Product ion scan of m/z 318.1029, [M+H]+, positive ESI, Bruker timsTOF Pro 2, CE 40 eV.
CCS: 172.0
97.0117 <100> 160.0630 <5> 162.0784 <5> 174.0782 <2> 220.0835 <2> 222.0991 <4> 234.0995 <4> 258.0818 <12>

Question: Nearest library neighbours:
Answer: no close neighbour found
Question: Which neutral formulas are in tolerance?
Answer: C9H18F3N5S2 (+0.2 ppm), C11H13F6N3O (-2.1 ppm), C14H15N5O2S (+3.1 ppm), C11H21F2NO3S2 (+8.0 ppm), C10H19Cl2F2N5 (-9.3 ppm); 57 CHNOPSFCl formulas within 10 ppm
Question: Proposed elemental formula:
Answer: C14H15N5O2S
Question: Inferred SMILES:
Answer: COC(=O)Cn1ncc2c(N(C)Cc3ccsc3)ncnc21
